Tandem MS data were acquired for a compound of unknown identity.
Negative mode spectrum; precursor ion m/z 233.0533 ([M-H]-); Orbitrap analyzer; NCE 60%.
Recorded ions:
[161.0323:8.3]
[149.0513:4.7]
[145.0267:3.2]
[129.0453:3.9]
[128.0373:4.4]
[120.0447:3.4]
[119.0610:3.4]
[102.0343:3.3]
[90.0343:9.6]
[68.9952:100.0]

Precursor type [M-H]-; M(neutral) = 233.0533 + 1.0073 = 234.0606 Da.
Even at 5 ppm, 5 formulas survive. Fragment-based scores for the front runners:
C12H8F2N2O +0.5 ppm, 23%
C7H14N4OS2 -1.4 ppm, 17%
C7H6N8O2 -3.4 ppm, 15%
C9H9F3N2O2 -4.4 ppm, 94%
The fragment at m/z 68.9952 argues against C12H8F2N2O, since only C9H9F3N2O2 gives a fit, namely CF3-.
Most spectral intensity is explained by C9H9F3N2O2; it sits at -4.4 ppm with RDBE 5.
Product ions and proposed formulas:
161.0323 C6H4F3N2-, loss of C3H4O2
149.0513 C8H6FN2-, loss of CH2F2O2
129.0453 C8H5N2-, loss of CH3F3O2
128.0373 C8H4N2-, loss of CH4F3O2
119.0610 C7H7N2-, loss of C2HF3O2
90.0343 C6H4N-, loss of C3H4F3NO2
68.9952 CF3-, loss of C8H8N2O2
Fragment-to-structure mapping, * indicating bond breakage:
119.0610 *Cn1nc(*)c2c1CCC2
68.9952 *C(F)(F)F
Taken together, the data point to O=C(O)Cn1nc(C(F)(F)F)c2c1CCC2 (C9H9F3N2O2).
